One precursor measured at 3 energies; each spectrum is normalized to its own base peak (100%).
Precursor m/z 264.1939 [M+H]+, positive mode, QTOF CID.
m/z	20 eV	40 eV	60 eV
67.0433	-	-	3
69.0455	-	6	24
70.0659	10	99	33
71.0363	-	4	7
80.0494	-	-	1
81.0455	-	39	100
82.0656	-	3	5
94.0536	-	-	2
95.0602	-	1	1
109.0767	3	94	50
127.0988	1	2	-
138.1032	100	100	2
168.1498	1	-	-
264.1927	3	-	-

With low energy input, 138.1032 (C7H12N3+) is the prominent product ion; with high energy input, 81.0455 (C4H5N2+) is.
{"fragments": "138.1032 C7H12N3+; 109.0767 C6H9N2+; 81.0455 C4H5N2+; 70.0659 C4H8N+; 69.0455 C3H5N2+", "formula": "C12H21N7", "smiles": "CCCCn1nnnc1CNC(C)Cn1cccn1"}
